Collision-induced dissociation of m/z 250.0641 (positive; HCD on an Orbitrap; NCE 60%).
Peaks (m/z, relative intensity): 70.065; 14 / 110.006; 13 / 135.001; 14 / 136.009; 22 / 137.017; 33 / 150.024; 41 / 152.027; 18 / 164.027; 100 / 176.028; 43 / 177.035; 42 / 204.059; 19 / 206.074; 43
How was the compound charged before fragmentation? [M+H]+. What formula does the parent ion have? C11H12N3O2S+. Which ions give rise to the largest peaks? 206.074 C10H12N3S+, 177.035 C8H7N3S+, 176.028 C8H6N3S+, 164.027 C7H6N3S+, 137.017 C6H5N2S+. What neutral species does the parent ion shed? CO2 (carbon dioxide) to 206.074. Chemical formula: C11H11N3O2S. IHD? 8. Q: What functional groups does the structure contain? carboxylic acid; pyrrolidine; thiophene; pyrimidine. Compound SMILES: O=C(O)C1CCCN1c1ncnc2sccc12.
